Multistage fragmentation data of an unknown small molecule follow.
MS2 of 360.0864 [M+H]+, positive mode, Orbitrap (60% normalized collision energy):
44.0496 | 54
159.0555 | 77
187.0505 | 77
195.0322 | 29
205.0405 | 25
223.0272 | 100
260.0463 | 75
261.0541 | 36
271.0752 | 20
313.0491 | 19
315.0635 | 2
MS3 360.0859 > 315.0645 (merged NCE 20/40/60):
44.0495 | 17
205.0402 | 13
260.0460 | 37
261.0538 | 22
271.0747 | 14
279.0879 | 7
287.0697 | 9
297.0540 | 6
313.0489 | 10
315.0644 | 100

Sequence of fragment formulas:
C16H15ClN5O3+ -(CH3NO)-> C15H12ClN4O2+
Formula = C16H14ClN5O3
Smiles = NC(=O)c1ccc(NC(=O)c2ccc(Cl)c(N3CCNC3=O)c2)cn1
